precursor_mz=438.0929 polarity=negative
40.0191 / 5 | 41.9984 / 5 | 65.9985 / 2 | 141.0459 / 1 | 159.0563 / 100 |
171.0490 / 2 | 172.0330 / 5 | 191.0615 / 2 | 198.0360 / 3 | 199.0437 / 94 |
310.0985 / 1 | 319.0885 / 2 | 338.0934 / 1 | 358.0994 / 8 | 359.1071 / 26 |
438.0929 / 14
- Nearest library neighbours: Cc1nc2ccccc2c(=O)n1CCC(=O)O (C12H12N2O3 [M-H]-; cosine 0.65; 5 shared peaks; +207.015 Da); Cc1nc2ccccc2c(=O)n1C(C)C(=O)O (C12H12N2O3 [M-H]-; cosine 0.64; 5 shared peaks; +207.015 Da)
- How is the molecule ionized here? [M-H]-
- Which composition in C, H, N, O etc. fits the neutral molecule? C22H18FN3O4S
- Annotated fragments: 159.0563 C9H7N2O-, 41.9984 CNO-
- Structure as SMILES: COc1ccc(S(=O)(=O)Nc2ccc(-n3c(C)nc4ccccc4c3=O)cc2)cc1F
- Instrument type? Orbitrap ID-X, MSn scans merged into one pseudo-MS2
- Which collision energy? stepped or merged NCE 20/40/45/60
